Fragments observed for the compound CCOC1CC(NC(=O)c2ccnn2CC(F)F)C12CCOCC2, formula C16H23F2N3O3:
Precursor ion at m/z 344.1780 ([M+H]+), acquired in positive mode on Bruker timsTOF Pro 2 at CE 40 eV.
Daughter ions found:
77.039/5 | 91.055/5 | 93.045/2 | 93.071/12 | 95.024/2
95.087/5 | 97.065/2 | 105.070/7 | 111.036/2 | 113.052/8
119.024/3 | 123.082/5 | 133.058/6 | 139.031/57 | 156.058/9
159.037/100 | 176.064/7 | 202.079/13
CCS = 182.8
